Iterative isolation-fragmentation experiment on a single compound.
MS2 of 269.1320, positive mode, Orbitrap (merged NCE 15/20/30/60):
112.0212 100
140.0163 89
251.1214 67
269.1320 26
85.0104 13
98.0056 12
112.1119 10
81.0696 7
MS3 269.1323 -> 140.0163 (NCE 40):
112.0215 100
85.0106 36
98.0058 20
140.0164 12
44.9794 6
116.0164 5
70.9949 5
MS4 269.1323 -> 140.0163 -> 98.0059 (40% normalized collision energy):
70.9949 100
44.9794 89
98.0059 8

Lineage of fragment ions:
C13H21N2O2S+ -(C7H15NO)-> C6H6NOS+ -(C2H2O)-> C4H4NS+
Which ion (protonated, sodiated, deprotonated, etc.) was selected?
[M+H]+
What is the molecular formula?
C13H20N2O2S
Proposed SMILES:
CN(CC1(O)CCCC1)C(=O)CCc1cscn1
